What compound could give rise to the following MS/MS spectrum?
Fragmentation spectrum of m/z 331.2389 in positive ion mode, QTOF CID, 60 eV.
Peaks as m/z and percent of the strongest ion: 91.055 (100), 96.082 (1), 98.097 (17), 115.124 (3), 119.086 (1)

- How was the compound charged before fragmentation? [M+H]+
- Which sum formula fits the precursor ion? C20H31N2O2+
- Motif-indicating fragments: 91.055 = benzyl/tropylium
- Proposed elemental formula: C20H30N2O2
- Double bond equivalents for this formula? 7
- Annotated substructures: amide; benzene ring; piperidine
- Connectivity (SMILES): C1CC(CNC(=O)CCC)CN(C(=O)C(CC)c2ccccc2)C1
